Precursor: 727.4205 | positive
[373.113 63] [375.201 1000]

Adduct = [2M+Na]+
Neutral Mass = 352.2151
Formula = C22H28N2O2
Instrument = Bruker timsTOF Pro 2
Collision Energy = 40 eV
Ccs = 272.7
